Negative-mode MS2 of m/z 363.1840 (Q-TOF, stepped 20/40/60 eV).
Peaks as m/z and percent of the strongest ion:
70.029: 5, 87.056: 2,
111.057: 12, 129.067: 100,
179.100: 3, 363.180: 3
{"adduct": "[M-H]-", "formula": "C18H25FN4O3", "fragments": "129.067 C5H9N2O2-; 111.057 C5H7N2O-; 70.029 C3H4NO-", "rdbe": "8", "smiles": "CC(=O)NCCC(=O)NCCC(=O)N1CCN(c2ccc(F)cc2)CC1"}
